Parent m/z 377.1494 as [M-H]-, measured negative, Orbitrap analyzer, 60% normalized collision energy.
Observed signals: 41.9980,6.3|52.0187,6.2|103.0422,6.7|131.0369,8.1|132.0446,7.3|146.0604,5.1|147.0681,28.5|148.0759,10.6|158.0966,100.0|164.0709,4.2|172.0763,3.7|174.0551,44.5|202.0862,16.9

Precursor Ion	C22H21N2O4-
Fragments	202.0862 C12H12NO2-, 174.0551 C10H8NO2-, 158.0966 C11H12N-, 148.0759 C9H10NO-, 147.0681 C9H9NO-
Formula	C22H22N2O4
Smiles	CC(=O)Nc1ccc(CC(=O)N2CCCC3(C2)OC(=O)c2ccccc23)cc1
